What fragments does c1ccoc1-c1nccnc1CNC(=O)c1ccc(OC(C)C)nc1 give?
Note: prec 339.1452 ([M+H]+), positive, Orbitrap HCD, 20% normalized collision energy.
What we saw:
122.024 → 46 "C6H4NO2+"
159.055 → 37 "C9H7N2O+"
164.071 → 46 "C9H10NO2+"
176.082 → 63 "C9H10N3O+"
279.090 → 2
297.098 → 100 "C15H13N4O3+"
339.144 → 11 "C18H19N4O3+"
